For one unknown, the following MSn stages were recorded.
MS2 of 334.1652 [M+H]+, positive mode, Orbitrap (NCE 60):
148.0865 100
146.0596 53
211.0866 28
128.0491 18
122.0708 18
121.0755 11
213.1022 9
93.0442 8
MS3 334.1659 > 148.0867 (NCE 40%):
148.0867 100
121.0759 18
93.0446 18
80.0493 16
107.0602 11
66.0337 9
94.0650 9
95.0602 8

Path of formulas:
C19H20N5O+ -(C11H10N2O)-> C8H10N3+
1. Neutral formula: C19H19N5O
2. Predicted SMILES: Cc1ccc(N2CC(N(C)C(=O)c3nccc4ccccc34)C2)nn1
